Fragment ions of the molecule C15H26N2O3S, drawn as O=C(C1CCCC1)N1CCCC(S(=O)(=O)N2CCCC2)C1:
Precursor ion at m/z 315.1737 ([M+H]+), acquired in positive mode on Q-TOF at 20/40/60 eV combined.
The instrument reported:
m/z: 69.0708 84.0817 97.0649 180.1392 219.1167 244.1015 315.1736
RA: 24 999 37 377 801 276 731
